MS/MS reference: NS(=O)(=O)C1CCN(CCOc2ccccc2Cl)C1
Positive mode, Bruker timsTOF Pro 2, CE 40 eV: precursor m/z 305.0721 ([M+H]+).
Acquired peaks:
strong (>30%): 96.081 [C6H10N+] 97.089 [C6H11N+]
medium (5-30%): 177.070 [C6H13N2O2S+] 82.066 [C5H8N+] 69.058 [C4H7N+] 184.053 [C9H11ClNO+] 155.026 [C8H8ClO+] 68.050 [C4H6N+] 91.055 [C7H7+] 224.084 [C12H15ClNO+] 120.057
weak (<5%): 70.066 [C4H8N+] 114.092 [C6H12NO+] 127.031 [C7H8Cl+] 94.066 [C6H8N+] 119.049 [C8H7O+]
CCS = 165.2
